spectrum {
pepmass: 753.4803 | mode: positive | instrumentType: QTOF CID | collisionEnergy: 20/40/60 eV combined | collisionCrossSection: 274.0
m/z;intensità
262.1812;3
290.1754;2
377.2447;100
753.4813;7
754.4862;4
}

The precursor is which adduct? [2M+H]+
Identify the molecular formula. C21H32N2O4
Present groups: amide; alcohol
Resolved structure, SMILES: CC1(O)CN(C(=O)CC23CC4CC(C2)CC(C(=O)N2CC(C)(O)C2)(C4)C3)C1
